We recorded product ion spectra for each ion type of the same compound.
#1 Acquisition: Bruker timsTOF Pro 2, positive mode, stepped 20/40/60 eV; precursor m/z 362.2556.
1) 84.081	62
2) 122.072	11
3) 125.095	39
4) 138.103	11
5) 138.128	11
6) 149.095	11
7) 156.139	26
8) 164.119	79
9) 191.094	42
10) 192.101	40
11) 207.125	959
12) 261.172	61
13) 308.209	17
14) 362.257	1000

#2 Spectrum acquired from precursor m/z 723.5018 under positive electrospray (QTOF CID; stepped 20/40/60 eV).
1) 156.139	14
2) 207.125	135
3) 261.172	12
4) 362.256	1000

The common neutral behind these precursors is 361.2483 from 362.2556 as [M+H]+, 361.2473 from 723.5018 as [2M+H]+.
formula	C19H31N5O2
fragments	from the [2M+H]+ precursor, 362.256 C19H32N5O2+; 207.125 C10H15N4O+
smiles	CC(C)c1nnc2n1CC(NC(=O)N1CCCC(OC3CCC3)C1)CC2
